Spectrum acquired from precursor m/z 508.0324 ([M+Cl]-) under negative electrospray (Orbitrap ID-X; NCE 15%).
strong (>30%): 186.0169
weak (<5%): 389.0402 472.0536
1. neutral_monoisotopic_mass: 473.0633
2. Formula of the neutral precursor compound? C20H13F6N3O2S
3. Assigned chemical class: Benzenoids > Benzene and substituted derivatives > Benzoic acids and derivatives
4. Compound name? Monepantel
5. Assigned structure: CC(C#N)(COc1cc(C#N)ccc1C(F)(F)F)NC(=O)c1ccc(SC(F)(F)F)cc1
